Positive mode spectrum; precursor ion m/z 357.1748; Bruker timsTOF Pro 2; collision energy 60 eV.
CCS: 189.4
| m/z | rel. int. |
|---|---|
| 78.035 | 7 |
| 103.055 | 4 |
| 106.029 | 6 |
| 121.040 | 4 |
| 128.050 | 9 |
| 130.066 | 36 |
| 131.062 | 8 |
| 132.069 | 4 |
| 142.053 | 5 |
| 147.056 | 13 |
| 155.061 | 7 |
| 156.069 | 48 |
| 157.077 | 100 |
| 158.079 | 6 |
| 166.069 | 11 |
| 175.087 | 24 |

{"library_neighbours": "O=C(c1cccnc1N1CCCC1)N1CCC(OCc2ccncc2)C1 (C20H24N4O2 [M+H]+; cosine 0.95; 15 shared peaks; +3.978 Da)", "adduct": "[M+H]+", "formula": "C19H24N4OS", "fragments": "175.087 C10H11N2O+, 157.077 C10H9N2+, 156.069 C10H8N2+, 147.056 C8H7N2O+, 130.066 C9H8N+", "smiles": "O=C(NCCc1nc2c(s1)CCCC2)c1cccnc1N1CCCC1"}
